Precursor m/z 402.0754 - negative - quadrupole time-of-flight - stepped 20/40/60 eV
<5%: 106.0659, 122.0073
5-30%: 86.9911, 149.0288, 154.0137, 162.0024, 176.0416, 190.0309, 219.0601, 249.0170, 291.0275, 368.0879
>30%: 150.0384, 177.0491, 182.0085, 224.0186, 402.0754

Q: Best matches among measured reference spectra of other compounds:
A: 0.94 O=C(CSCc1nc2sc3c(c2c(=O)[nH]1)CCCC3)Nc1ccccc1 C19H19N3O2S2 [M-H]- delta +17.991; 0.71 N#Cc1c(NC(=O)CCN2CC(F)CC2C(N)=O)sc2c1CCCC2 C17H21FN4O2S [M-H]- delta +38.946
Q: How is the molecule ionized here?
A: [M-H]-
Q: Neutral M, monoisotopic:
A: 403.0824
Q: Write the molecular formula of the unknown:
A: C19H18FN3O2S2
Q: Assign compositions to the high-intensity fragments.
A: 219.0601 C11H11N2OS-, 182.0085 C8H5FNOS-, 177.0491 C9H9N2S-, 150.0384 C8H8NS-, 86.9911 C3H3OS-
Q: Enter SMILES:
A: O=C(CSCc1nc2sc3c(c2c(=O)[nH]1)CCCC3)Nc1ccc(F)cc1
